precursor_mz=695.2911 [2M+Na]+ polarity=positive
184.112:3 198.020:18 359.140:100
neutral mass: 336.1508
formula: C17H24N2O3S
fragments: 359.140 C17H24N2NaO3S+; 198.020 C6H9NNaO3S+
groups: sulfone; urea; benzene ring
smiles: CN(CC1(c2ccccc2)CC1)C(=O)NCC1CCCS1(=O)=O
instrument: Bruker timsTOF Pro 2
collision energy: 60 eV
ccs: 256.2
